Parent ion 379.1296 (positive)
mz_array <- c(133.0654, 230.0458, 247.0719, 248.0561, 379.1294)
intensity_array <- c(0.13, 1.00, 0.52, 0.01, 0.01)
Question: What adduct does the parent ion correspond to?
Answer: [M+H]+
Question: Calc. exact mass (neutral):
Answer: 378.1216
Question: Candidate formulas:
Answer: C16H21F3N2O3S (-0.5 ppm), C21H18N2O5 (+2.0 ppm), C13H19F5N2O5 (+2.4 ppm), C12H23ClF3N4O2P (+6.3 ppm); 138 CHNOPSFCl formulas within 10 ppm
Question: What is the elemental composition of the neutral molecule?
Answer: C21H18N2O5
Question: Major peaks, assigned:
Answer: 247.0719 C12H11N2O4+, 230.0458 C12H8NO4+, 133.0654 C9H9O+
Question: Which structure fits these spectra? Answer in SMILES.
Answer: O=C(NC1c2ccccc2CC1O)c1ncoc1-c1ccc2c(c1)OCCO2
Question: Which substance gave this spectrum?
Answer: 5-(2,3-dihydro-1,4-benzodioxin-6-yl)-N-[(1R,2S)-2-hydroxy-2,3-dihydro-1H-inden-1-yl]-1,3-oxazole-4-carboxamide
Question: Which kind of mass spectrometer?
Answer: Bruker timsTOF Pro 2
Question: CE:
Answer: 20 eV
Question: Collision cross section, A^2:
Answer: 186.3
